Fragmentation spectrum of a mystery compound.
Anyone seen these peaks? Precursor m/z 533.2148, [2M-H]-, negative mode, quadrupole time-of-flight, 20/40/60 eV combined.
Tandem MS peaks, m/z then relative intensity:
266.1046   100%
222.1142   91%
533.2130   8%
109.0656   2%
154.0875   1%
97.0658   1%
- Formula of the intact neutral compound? C13H17NO5
- Inferred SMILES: O=C(O)c1ccc(C(=O)NCC2CCCCC2O)o1
